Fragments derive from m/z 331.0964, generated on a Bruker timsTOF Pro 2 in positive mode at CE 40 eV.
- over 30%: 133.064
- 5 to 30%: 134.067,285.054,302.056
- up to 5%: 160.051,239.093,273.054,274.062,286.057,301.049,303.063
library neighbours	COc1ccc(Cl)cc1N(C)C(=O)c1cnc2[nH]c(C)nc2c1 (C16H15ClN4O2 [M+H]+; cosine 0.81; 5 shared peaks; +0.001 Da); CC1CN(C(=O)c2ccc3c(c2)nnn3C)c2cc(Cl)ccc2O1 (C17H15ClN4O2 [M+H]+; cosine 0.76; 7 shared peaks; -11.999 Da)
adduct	[M+H]+
candidate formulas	C16H15ClN4O2 (+2.3 ppm), C15H15N4O3P (+2.9 ppm), C11H20FO8P (+3.5 ppm), C14H16F6S (+4.3 ppm), C10H22N2O6S2 (-8.5 ppm); 84 CHNOPSFCl formulas within 10 ppm
formula	C16H15ClN4O2
fragments	303.063 C14H12ClN4O2+, 302.056 C14H11ClN4O2+, 301.049 C14H10ClN4O2+, 285.054 C14H10ClN4O+, 239.093 C13H11N4O+
neutral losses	C2H4 (ethylene) to 303.063, C2H6O (ethanol) to 285.054
smiles	CCOc1c(Cl)cccc1NC(=O)c1cnc2[nH]c(C)nc2c1
